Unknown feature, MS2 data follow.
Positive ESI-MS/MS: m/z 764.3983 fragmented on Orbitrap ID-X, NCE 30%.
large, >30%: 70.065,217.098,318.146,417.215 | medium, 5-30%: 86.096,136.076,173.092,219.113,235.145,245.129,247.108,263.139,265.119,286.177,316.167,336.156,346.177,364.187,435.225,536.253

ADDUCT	[M+H]+
NEUTRAL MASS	763.3905
FRAGMENTS	136.076 C8H10NO+, 86.096 C5H12N+, 70.065 C4H8N+
FORMULA	C39H53N7O9
CLASS	Amino acids, peptides, and analogues
SMILES	CCC(C)C1NC(=O)C2CCCN2C(=O)C(C(C)C)NC(=O)c2ccccc2NC(=O)C(Cc2ccc(O)cc2)NC(=O)C(C)NC(=O)C(C(C)O)NC1=O
